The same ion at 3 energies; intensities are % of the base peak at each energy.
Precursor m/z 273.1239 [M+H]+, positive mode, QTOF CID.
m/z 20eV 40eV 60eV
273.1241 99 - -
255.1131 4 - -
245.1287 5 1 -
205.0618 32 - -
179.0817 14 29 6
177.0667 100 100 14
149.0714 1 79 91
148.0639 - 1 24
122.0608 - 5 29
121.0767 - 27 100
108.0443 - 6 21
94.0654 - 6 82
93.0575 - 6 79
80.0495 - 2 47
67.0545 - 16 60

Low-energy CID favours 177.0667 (C9H9N2O2+), whereas high-energy CID favours 121.0767 (C7H9N2+).
Q: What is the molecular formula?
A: C15H16N2O3
Q: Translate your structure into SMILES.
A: CN1C(=O)COc2cc(NC(=O)C3CC=CC3)ccc21
